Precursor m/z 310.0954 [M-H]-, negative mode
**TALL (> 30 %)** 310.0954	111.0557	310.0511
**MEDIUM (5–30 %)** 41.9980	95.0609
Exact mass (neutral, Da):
311.1037
Candidate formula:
C14H18ClN3O3
Formula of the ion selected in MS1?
C14H17ClN3O3-
Which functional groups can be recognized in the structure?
urea; carbamate; benzene ring; piperazine; aryl chloride
Inferred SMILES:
CCOC(=O)N1CCN(C(=O)Nc2cccc(Cl)c2)CC1
Which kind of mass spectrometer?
Orbitrap ID-X
Energy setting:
20% (normalized)
